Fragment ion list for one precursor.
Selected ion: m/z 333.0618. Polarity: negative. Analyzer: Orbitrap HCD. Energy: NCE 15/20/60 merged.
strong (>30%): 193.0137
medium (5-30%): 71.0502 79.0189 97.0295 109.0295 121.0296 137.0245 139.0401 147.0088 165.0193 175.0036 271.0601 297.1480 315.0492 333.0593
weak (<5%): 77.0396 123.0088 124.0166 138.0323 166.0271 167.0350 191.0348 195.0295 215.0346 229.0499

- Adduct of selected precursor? [M-H]-
- Annotation, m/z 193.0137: C9H5O5-
- Which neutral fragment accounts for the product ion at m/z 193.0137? C7H8O3
- what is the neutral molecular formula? C16H14O8
- DBE: 10
- Compound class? Flavonoids / Flavans
- Metabolite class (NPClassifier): Shikimates and Phenylpropanoids / Flavonoids / Dihydroflavonols
- Suggested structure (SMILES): Cc1c(O)cc2c(c1O)C(=O)C(O)C(c1cc(O)c(O)c(O)c1)O2
- Proposed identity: Cedrin
- What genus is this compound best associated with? Cedrus
